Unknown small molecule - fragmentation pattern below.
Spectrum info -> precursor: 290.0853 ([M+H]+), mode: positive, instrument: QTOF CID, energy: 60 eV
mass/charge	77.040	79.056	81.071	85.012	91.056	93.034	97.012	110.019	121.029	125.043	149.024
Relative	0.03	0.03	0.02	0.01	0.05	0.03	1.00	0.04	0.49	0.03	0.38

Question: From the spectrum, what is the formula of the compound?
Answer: C15H15NO3S
Question: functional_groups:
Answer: amide; benzene ring; thiophene
Question: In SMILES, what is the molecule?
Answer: c1csc(CC(C)NC(=O)c2ccc3c(c2)OCO3)c1
